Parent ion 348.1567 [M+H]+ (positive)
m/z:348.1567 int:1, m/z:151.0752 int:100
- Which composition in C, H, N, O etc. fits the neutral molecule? C17H21N3O5
- Determine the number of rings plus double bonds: 9
- Which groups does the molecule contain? ester; amide; methoxy; benzene ring; pyrazole
- Proposed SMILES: CCOC(=O)c1cc(C(=O)NCc2cc(OC)cc(OC)c2)nn1C
- Name: ethyl 3-{[(3,5-dimethoxybenzyl)amino]carbonyl}-1-methyl-1H-pyrazole-5-carboxylate
- Instrument: Orbitrap ID-X
- Collision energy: NCE 20%
